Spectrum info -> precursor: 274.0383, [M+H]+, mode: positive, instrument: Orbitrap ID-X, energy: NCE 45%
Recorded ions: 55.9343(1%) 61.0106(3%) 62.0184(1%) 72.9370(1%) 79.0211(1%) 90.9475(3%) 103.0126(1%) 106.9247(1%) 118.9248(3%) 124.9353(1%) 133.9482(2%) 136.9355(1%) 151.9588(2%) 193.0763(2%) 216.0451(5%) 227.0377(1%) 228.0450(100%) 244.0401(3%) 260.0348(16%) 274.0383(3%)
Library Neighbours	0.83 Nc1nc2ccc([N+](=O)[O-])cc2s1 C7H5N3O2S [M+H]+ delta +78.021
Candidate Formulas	C5H10Cl2FN7O (+0.8 ppm), C13H8ClN3O2 (+1.9 ppm), C11H13ClNO3P (-4.2 ppm); 17 CHNOPSFCl formulas within 5 ppm
Formula	C13H8ClN3O2
Fragments	228.0450 C13H9ClN2+
Smiles	O=[N+]([O-])c1ccc2nc(-c3ccc(Cl)cc3)[nH]c2c1
